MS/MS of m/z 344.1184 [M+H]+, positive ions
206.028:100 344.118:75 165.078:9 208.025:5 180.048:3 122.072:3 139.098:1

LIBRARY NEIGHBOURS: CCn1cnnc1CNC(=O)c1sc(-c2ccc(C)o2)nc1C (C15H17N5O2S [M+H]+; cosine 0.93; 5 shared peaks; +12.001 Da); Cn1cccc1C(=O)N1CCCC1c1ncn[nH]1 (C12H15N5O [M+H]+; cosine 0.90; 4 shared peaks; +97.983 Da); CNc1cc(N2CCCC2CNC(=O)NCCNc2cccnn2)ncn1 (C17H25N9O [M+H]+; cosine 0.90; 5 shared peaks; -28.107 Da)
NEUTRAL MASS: 343.1103
FORMULA: C16H17N5O2S
FRAGMENTS: 206.028 C10H8NO2S+, 165.078 C7H9N4O+
SMILES: Cc1ccc(-c2nc(C)c(C(=O)NCc3nnc4n3CCC4)s2)o1
INSTRUMENT: Bruker timsTOF Pro 2
COLLISION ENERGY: 20 eV
CCS: 189.2
